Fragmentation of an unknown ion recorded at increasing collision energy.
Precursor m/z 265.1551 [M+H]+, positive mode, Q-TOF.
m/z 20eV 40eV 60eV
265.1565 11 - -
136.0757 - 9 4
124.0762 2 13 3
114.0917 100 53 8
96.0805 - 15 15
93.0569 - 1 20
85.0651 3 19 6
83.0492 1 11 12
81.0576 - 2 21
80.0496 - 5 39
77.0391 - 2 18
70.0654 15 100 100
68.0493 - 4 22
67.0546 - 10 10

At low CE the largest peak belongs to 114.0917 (C6H12NO+); by high CE, 70.0654 (C4H8N+) is largest.
{"formula": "C14H20N2O3", "smiles": "COc1cccc(NC(=O)CNCC2CCCO2)c1"}
